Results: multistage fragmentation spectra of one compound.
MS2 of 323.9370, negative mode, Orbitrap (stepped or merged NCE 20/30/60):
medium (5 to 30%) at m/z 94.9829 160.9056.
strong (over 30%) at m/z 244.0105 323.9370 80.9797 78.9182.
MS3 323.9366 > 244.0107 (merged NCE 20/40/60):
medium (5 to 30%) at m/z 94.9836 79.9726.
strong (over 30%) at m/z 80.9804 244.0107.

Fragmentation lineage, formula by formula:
C9H11BrNO3S2- -(BrH)-> C9H10NO3S2-
- The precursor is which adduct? [M-H]-
- Formula: C9H12BrNO3S2
- SMILES: O=S(=O)(NCC1CCCO1)c1ccc(Br)s1
